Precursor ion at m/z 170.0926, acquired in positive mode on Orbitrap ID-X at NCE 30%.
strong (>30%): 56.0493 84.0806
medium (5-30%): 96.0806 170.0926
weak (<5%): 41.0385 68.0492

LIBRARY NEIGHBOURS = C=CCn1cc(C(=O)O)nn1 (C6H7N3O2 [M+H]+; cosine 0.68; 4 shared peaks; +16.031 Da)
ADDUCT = [M+H]+
FORMULA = C7H11N3O2
SMILES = CCc1c(C(=O)O)nnn1CC
NAME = diethyl-1H-1,2,3-triazole-4-carboxylic acid
